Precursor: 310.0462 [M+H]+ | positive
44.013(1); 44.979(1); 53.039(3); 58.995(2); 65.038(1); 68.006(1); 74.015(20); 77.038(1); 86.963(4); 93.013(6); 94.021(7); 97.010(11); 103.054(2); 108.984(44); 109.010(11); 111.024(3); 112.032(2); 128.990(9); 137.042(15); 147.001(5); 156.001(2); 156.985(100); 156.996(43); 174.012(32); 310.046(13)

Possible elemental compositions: C15H13ClFNOS (-0.4 ppm), C10H13ClF5NS (+3.8 ppm), C9H8N7O4P (+4.5 ppm), C8H10ClF2N7S (+4.6 ppm); 33 CHNOPSFCl formulas within 5 ppm
Identify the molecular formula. C15H13ClFNOS
Ion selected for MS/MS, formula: C15H14ClFNOS+
Key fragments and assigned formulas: 174.012 C7H6ClFNO+; 156.985 C7H3ClFO+; 108.984 C6H2Cl+
Which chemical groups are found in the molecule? amide, benzene ring, thiophene, aryl fluoride, aryl chloride
SMILES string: Clc1cccc(F)c1C(=O)NCC1(c2cccs2)CC1
Instrument: Orbitrap ID-X, MSn scans merged into one pseudo-MS2
Collision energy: NCE 15/20/40/60 merged
